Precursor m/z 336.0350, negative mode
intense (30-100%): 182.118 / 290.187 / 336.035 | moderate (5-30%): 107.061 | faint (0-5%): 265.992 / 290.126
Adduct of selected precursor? [M-H]-. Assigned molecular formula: C14H16BrN3O2. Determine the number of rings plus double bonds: 8. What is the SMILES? C1CCC1(O)CN(C)C(=O)c1cc(Br)cc2[nH]cnc12. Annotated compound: 6-bromo-N-[(1-hydroxycyclobutyl)methyl]-N-methyl-1H-1,3-benzodiazole-4-carboxamide. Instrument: Orbitrap ID-X. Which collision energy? 20% (normalized).
